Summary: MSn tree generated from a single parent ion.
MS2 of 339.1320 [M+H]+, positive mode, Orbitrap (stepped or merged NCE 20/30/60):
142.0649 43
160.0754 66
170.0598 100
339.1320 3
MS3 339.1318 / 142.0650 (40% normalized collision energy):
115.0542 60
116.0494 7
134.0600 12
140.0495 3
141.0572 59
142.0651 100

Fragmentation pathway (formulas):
C17H18F3N2O2+, minus C7H10F3NO2 gives C10H8N+
Formula: C17H17F3N2O2
Smiles: O=C(Cc1cccc2cccnc12)N1CCC(O)(C(F)(F)F)CC1
